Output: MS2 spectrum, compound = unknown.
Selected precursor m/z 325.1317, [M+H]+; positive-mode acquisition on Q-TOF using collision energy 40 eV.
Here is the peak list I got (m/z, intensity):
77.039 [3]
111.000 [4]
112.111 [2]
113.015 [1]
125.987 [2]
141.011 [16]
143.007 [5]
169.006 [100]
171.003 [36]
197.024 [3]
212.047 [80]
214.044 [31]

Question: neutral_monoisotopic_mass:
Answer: 324.1241
Question: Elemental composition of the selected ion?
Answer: C16H22ClN2O3+
Question: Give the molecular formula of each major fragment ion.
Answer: 212.047 C10H11ClNO2+, 169.006 C8H6ClO2+, 141.011 C7H6ClO+
Question: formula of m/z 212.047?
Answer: C10H11ClNO2+
Question: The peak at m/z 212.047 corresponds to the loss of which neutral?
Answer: C6H11NO
Question: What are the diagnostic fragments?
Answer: 77.039 = phenyl
Question: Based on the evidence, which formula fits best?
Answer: C16H21ClN2O3
Question: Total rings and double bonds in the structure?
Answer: 7
Question: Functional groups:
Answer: amide; lactam; methoxy; benzene ring; piperazine; aryl chloride
Question: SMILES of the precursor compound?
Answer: C1(=O)NCCN(C(=O)c2ccc(Cl)c(OC)c2)C1CC(C)C
